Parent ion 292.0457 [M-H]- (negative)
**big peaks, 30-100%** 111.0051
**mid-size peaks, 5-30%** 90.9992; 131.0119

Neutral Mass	293.0524
Candidate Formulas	C12H6F3N5O (+1.8 ppm), C12H14F3NS2 (+3.4 ppm), C13H15Cl2F2N (-6.8 ppm); 50 CHNOPSFCl formulas within 10 ppm
Formula	C12H6F3N5O
Fragments	131.0119 C6H2F3-; 111.0051 C6HF2-; 90.9992 C6F-
Smiles	O=C(Nc1ccnc2ncnn12)c1c(F)cc(F)cc1F
Name	2,4,6-trifluoro-N-{[1,2,4]triazolo[1,5-a]pyrimidin-7-yl}benzamide
Instrument	Bruker timsTOF Pro 2
Collision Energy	60 eV
Ccs	159.7
